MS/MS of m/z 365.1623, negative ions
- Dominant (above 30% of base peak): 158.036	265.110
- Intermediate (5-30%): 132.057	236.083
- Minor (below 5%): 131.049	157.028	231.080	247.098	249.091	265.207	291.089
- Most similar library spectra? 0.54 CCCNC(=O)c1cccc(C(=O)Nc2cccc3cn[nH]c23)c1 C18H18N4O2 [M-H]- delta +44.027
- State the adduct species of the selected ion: [M-H]-
- Neutral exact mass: 366.1692
- Formula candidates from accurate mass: C20H22N4O3 (+1.1 ppm), C18H24F2N4S (+1.6 ppm), C10H20F6N8 (-5.3 ppm); 66 CHNOPSFCl formulas within 10 ppm
- Assigned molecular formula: C20H22N4O3
- Which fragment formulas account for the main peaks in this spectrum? 265.110 C15H13N4O-; 236.083 C14H10N3O-; 158.036 C8H4N3O-
- Structure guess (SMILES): CC(C)(C)OC(=O)NCc1ccc(C(=O)Nc2cccc3cn[nH]c23)cc1
- So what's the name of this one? tert-butyl N-({4-[(1H-indazol-7-yl)carbamoyl]phenyl}methyl)carbamate
- Which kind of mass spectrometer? Bruker timsTOF Pro 2
- Collision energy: 40 eV
- CCS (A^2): 203.7
